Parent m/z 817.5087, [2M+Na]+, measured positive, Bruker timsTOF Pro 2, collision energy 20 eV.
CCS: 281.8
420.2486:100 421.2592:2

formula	C21H31N7O
fragments	420.2486 C21H31N7NaO+
